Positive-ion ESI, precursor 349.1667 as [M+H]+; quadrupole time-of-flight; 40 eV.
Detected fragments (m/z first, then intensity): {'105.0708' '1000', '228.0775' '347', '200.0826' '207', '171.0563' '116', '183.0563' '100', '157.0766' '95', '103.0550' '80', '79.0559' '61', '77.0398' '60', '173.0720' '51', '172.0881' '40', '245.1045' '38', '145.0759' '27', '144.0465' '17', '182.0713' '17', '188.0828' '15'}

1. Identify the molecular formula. C20H20N4O2
2. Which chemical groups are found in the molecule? amide; benzene ring; pyrazole
3. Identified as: 3-phenyl-1-{[(1-phenylethyl)carbamoyl]methyl}-1H-pyrazole-4-carboxamide
4. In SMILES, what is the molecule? CC(NC(=O)Cn1cc(C(N)=O)c(-c2ccccc2)n1)c1ccccc1
